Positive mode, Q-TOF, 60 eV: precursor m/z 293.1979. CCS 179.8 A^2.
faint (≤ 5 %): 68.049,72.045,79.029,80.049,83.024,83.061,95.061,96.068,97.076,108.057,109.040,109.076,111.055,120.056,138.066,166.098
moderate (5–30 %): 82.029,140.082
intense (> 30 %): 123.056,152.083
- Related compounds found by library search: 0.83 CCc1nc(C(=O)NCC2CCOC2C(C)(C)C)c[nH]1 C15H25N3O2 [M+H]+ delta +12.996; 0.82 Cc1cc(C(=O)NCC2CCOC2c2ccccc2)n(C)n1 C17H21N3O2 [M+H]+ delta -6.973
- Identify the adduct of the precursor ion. [M+H]+
- Suggest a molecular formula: C15H24N4O2
- Precursor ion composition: C15H25N4O2+
- Which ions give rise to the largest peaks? 152.083 C7H10N3O+, 140.082 C6H10N3O+, 123.056 C6H7N2O+, 109.076 C6H9N2+, 109.040 C5H5N2O+, 95.061 C5H7N2+, 82.029 C4H4NO+, 72.045 C3H6NO+
- Top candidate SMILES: COc1nc(C)cc(NCCC(=O)NC2CCCCC2)n1
